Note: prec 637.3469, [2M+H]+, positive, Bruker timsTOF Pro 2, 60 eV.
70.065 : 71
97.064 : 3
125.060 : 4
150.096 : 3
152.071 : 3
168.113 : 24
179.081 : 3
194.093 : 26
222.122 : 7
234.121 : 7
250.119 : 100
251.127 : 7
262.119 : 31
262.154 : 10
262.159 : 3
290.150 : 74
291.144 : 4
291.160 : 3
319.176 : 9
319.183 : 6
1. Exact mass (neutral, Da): 318.1692
2. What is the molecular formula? C16H22N4O3
3. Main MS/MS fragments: 290.150 C15H20N3O3+; 262.119 C13H16N3O3+; 250.119 C12H16N3O3+; 194.093 C9H12N3O2+; 70.065 C4H8N+
4. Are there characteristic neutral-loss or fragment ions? 70.065 = pyrrolinium (proline/pyrrolidine immonium)
5. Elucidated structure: O=C(C1CC(=O)N(C2CC2)C1)N1CCC(c2nc(C)no2)CC1
